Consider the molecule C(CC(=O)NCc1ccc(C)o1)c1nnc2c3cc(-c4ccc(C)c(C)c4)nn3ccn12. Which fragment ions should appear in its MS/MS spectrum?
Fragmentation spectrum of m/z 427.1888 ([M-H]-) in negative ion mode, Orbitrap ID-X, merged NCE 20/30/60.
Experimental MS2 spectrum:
	68.050=44 C4H6N-
	83.050=51 C5H7O-
	92.050=43 C6H6N-
	110.060=999 C6H8NO-
	164.071=41
	196.087=84
	262.109=194 C15H12N5-
	316.119=147 C18H14N5O-
	333.146=132 C18H17N6O-
	427.188=500 C24H23N6O2-
